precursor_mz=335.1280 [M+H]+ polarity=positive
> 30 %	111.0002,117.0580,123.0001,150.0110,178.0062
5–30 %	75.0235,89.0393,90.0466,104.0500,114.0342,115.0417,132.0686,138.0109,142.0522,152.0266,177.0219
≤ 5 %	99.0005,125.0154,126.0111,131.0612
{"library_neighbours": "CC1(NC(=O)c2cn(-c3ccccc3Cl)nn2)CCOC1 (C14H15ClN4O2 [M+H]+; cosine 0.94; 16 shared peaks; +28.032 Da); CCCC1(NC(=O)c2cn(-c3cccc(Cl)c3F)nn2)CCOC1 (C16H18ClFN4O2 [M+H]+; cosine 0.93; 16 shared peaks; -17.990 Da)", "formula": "C16H19ClN4O2", "fragments": "125.0154 C7H6Cl+, 111.0002 C6H4Cl+, 75.0235 C6H3+", "diagnostic_ions": "125.0154 = chlorobenzyl", "smiles": "CCCC1(NC(=O)c2cn(-c3ccccc3Cl)nn2)CCOC1", "instrument": "Bruker timsTOF Pro 2", "collision_energy": "60 eV", "ccs": "179.0"}
